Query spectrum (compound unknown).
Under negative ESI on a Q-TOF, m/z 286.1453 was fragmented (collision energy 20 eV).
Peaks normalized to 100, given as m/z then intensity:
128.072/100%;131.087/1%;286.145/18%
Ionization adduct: [M-H]-. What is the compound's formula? C17H21NO3. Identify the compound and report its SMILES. O=C(O)C1CCCN(C(=O)Cc2ccc3c(c2)CCC3)C1. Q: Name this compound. 1-[2-(2,3-dihydro-1H-inden-5-yl)acetyl]piperidine-3-carboxylic acid.
